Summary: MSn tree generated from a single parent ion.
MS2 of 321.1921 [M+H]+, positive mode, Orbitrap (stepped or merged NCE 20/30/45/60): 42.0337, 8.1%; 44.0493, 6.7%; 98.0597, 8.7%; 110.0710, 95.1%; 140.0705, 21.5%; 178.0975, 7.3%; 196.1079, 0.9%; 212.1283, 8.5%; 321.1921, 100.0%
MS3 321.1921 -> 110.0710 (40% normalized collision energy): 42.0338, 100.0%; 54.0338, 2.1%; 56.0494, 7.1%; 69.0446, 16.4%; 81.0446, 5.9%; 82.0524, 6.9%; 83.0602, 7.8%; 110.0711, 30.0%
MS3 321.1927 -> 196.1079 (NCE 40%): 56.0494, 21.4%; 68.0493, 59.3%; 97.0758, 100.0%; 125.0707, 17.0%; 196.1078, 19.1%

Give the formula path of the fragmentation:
C16H25N4O3+ -(C11H17NO3)-> C5H8N3+
Formula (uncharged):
C16H24N4O3
Tentative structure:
Cn1cc(N2CC(C(=O)N3CCOCC3(C)C)CCC2=O)cn1
